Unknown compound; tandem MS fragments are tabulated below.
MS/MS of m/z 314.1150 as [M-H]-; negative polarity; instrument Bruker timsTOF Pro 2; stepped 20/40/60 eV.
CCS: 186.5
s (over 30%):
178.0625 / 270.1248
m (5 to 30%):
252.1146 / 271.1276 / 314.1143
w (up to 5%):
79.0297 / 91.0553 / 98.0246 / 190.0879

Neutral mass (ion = [M-H]-): 314.1150 + 1.0073 = 315.1223 Da.
43 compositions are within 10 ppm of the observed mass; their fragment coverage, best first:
C9H17N9O2S -1.0 ppm, 96%
C16H17N3O4 +1.2 ppm, 96%
C13H18FN3O5 -2.5 ppm, 96%
C10H18N7O3P +4.5 ppm, 96%
Fragment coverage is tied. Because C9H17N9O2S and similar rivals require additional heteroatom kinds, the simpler C16H17N3O4 is chosen (+1.2 ppm; RDBE 10).
The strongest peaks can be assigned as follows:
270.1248 C15H16N3O2-, loss of carbon dioxide (CO2)
252.1146 C15H14N3O-, loss of CH2O3
190.0879 C11H12NO2-, loss of C5H4N2O2
178.0625 C8H8N3O2-, loss of C8H8O2
79.0297 C4H3N2-, loss of C12H13NO4
Suggested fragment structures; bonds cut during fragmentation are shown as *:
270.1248 *c1cnc(C(=O)NC(C)C(O)Cc2ccccc2)cn1
252.1146 *c1cnc(C(=O)NC(C)C(*)Cc2ccccc2)cn1
190.0879 *C(=O)NC(C)C(O)Cc1ccccc1
79.0297 *c1cnc(*)cn1
The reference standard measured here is 5-[(3-hydroxy-4-phenylbutan-2-yl)carbamoyl]pyrazine-2-carboxylic acid, C16H17N3O4, CC(NC(=O)c1cnc(C(=O)O)cn1)C(O)Cc1ccccc1.
